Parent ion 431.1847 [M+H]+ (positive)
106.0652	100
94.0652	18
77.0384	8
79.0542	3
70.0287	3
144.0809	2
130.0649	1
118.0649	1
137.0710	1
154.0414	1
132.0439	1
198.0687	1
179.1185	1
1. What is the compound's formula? C22H27ClN4O3
2. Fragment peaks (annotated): 106.0652 C7H8N+, 94.0652 C6H8N+, 79.0542 C6H7+, 77.0384 C6H5+
3. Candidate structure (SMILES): c1cccc(C2CN(C(=O)NCc3ccc(NC(=O)NC(C)C)cc3)CCO2)c1Cl
4. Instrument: Bruker timsTOF Pro 2
5. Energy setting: 60 eV
6. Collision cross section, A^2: 214.7
